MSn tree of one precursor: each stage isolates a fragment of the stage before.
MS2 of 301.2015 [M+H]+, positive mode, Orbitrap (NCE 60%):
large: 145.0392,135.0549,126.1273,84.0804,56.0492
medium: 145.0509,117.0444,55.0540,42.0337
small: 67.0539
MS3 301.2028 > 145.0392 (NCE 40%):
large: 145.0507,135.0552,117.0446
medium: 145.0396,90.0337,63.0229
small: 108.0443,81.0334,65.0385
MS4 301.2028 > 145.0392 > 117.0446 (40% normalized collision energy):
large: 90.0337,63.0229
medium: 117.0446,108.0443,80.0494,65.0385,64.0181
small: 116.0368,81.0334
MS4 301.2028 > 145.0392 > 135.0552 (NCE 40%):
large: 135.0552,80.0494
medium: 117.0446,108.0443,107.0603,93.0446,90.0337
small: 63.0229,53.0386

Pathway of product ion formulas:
C17H25N4O+ -(C9H20N2)-> C8H5N2O+ -(CO)-> C7H5N2+
Empirical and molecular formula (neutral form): C17H24N4O
Write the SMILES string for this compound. C(C)(C)N1CCC(N(C)C(=O)c2cnc3[nH]ccc3c2)CC1
